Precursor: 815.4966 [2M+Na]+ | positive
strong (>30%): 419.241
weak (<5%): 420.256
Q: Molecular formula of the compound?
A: C23H32N4O2
Q: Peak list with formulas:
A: 419.241 C23H32N4NaO2+
Q: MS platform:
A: Bruker timsTOF Pro 2
Q: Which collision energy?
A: 20 eV
Q: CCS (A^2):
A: 286.9
